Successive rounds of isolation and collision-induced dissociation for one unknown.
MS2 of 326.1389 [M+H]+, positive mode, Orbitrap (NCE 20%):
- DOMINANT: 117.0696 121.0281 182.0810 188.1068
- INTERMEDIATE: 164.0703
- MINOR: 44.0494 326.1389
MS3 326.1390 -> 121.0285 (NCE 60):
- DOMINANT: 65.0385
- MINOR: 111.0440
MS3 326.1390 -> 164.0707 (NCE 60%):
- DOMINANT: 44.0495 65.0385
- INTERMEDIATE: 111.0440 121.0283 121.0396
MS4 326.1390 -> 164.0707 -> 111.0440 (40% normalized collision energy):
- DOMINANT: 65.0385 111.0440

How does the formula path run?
C19H20NO4+ -(C12H15NO2)-> C7H5O2+
C19H20NO4+ -(C10H10O2)-> C9H10NO2+ -(C3H3N)-> C6H7O2+
FORMULA: C19H19NO4
SMILES: O=C(O)c1ccc(OCCNC(=O)C2CCc3ccccc32)cc1
